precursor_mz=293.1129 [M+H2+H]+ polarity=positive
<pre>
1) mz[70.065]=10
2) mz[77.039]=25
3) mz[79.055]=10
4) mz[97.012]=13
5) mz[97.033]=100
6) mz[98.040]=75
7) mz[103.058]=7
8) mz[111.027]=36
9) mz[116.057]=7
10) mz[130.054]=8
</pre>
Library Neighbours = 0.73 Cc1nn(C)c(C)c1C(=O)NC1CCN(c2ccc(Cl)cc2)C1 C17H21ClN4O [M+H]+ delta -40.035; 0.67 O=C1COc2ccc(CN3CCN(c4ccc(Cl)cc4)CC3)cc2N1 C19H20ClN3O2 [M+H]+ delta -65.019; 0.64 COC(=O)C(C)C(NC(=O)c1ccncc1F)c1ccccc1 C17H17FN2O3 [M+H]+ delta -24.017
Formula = C15H15FN2OS
Fragments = 98.040 C5H5FN+, 97.033 C5H4FN+, 70.065 C4H8N+
Groups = amide; pyridine; thiophene; aryl fluoride
Smiles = CCC1c2ccsc2CCN1C(=O)c1ccncc1F
Instrument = Bruker timsTOF Pro 2
Collision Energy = 60 eV
Ccs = 165.9
